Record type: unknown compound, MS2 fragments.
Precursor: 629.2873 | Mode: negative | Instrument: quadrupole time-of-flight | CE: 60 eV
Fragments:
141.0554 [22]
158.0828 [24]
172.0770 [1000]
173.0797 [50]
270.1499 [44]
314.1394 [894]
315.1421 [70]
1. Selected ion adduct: [2M-H]-
2. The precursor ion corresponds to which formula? C36H41N2O8-
3. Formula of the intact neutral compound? C18H21NO4
4. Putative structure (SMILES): O=C(O)CC1(NC(=O)C2C3Cc4ccccc4C32)CCOCC1
